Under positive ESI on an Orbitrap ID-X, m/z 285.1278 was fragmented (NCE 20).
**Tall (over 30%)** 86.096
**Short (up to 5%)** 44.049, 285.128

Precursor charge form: [M+H]+. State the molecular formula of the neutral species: C13H20N2O3S. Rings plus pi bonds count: 5. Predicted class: Organoheterocyclic compounds > Thiophenes > Thiophene carboxylic acids and derivatives. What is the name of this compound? Articaine. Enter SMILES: s1cc(C)c(NC(=O)C(C)NCCC)c1C(=O)OC.
